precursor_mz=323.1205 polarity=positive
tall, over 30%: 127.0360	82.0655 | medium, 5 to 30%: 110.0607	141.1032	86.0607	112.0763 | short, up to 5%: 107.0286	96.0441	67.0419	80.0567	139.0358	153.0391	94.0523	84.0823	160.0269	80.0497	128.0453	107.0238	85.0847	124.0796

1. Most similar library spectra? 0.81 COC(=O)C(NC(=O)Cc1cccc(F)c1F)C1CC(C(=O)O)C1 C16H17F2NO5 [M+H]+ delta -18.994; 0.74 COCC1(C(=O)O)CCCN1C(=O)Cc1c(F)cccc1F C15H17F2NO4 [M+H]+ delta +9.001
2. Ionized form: [M+H-H2O]+
3. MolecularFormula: C16H18F2N2O4
4. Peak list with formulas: 141.1032 C7H13N2O+; 127.0360 C7H5F2+; 112.0763 C6H10NO+; 86.0607 C4H8NO+; 82.0655 C5H8N+
5. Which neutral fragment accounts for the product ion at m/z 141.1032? C9H4F2O2
6. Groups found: carboxylic acid; amide; benzene ring; piperidine; aryl fluoride
7. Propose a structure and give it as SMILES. CNC(=O)C1CCC(C(=O)O)N(C(=O)Cc2cccc(F)c2F)C1
8. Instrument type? Bruker timsTOF Pro 2
9. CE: 60 eV
10. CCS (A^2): 169.1
